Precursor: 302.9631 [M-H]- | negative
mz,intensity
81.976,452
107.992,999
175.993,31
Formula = C9H3F3N4OS2
Fragments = 107.992 C5H2NS-
Smiles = C(F)(F)(F)c1nnc(NC(=O)c2sccc2C#N)s1
Instrument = Bruker timsTOF Pro 2
Collision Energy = 40 eV
Ccs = 154.9
